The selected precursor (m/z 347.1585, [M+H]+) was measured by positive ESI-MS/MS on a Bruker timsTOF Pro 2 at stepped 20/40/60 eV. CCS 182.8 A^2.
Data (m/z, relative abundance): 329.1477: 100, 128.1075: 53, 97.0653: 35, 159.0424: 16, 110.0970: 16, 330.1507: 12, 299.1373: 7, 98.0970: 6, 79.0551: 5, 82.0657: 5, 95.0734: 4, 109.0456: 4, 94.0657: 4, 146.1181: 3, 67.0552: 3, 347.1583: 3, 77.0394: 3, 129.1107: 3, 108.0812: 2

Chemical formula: C16H21F3N2O3
Annotated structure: CN(CC1(O)CCOCC1)C(=O)NCc1ccc(C(F)(F)F)cc1
